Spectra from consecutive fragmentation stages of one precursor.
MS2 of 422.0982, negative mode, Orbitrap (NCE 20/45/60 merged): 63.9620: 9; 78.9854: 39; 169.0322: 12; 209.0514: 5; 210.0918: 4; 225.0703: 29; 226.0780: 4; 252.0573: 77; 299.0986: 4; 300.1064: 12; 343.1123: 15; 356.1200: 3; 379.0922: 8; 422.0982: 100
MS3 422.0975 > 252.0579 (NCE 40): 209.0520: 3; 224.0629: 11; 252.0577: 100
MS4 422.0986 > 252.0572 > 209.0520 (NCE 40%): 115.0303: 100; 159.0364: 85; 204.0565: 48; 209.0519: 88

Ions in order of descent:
C22H17FN3O3S- -(C8H10O2S)-> C14H7FN3O-
- Adduct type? [M-H]-
- Molecular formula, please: C22H18FN3O3S
- Structure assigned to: N-[4-(4-fluoro-1H-1,3-benzodiazol-2-yl)phenyl]-5-methanesulfonyl-2-methylbenzamide
- 2D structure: Cc1ccc(S(C)(=O)=O)cc1C(=O)Nc1ccc(-c2nc3c(F)cccc3[nH]2)cc1
